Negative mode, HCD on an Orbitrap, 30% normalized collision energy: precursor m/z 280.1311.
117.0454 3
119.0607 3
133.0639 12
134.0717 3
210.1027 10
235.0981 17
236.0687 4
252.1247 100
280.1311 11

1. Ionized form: [M-H]-
2. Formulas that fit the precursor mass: C13H25ClFNS (+1.2 ppm), C14H15N7 (-1.8 ppm), C12H24ClNO4 (-3.6 ppm), C11H24FN3S2 (-4.2 ppm); 9 CHNOPSFCl formulas within 5 ppm
3. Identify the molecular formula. C14H15N7
4. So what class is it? Benzenoids > Benzene and substituted derivatives > Phenylhydrazines
5. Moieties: aniline nitrogen; benzene ring
6. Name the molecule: Diminazene
7. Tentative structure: N=C(N)c1ccc(N=NNc2ccc(C(=N)N)cc2)cc1
